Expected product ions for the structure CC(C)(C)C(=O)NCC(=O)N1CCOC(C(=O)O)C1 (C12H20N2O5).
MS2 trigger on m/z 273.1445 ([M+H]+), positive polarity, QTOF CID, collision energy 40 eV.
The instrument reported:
86.061 (100)(C4H8NO+) 132.066 (63)(C5H10NO3+) 114.092 (14)(C6H12NO+) 142.087 (13)(C7H12NO2+) 144.067 (5)(C6H10NO3+)
85.065 (4)(C5H9O+)
